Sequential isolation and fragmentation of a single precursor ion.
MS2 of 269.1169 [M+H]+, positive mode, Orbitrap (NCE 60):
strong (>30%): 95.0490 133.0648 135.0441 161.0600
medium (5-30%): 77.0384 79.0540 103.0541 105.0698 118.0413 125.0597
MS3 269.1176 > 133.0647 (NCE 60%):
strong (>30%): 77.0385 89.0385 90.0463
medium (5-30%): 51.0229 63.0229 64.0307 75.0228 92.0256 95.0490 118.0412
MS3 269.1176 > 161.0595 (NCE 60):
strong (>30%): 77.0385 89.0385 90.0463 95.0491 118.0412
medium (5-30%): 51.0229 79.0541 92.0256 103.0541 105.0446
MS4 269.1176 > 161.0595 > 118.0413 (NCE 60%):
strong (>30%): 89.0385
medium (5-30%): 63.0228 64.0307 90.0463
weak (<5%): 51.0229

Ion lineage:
C17H17O3+ -(C8H8O2)-> C9H9O+
C17H17O3+ -(C7H8O)-> C10H9O2+ -(C2H3O)-> C8H6O+
Formula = C17H16O3
Class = Chalcones and dihydrochalcones
Smiles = c1cc(C=CC(=O)c2ccc(OC)cc2)ccc1OC
Name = 4,4'-Dimethoxychalcone
